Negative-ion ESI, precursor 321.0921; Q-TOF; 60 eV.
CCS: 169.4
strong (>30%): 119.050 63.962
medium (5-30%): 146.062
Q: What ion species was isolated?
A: [M-H]-
Q: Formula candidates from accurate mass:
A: C15H18N2O4S (+2.0 ppm), C11H22F3O3PS (+4.5 ppm), C16H19FN2S2 (+6.2 ppm), C8H18F3N4O4P (-7.5 ppm), C19H10N6 (+8.3 ppm); 69 CHNOPSFCl formulas within 10 ppm
Q: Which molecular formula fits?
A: C15H18N2O4S
Q: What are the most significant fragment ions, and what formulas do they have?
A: 146.062 C9H8NO-, 119.050 C8H7O-, 63.962 O2S-
Q: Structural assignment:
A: N(CC1CCS(=O)(=O)C1)C(=O)NCc1cc2ccccc2o1
